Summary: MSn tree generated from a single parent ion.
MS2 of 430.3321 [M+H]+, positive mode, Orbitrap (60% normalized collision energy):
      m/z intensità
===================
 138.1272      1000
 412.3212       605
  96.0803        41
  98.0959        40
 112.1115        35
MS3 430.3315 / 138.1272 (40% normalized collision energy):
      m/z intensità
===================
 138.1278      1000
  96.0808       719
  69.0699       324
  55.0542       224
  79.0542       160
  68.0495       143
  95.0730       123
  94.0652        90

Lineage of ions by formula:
C27H44NO3+, minus C18H28O3 gives C9H16N+
{"formula": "C27H43NO3", "smiles": "CC1CCC2N(C1)CC1C3CC4C(CC(=O)C5CC(O)CCC54C)C3CCC1C2(C)O", "reported_from": "Fritillaria thunbergii, Fritillaria cirrhosa, Fritillaria eduardii, Fritillaria ebeiensis, among others"}
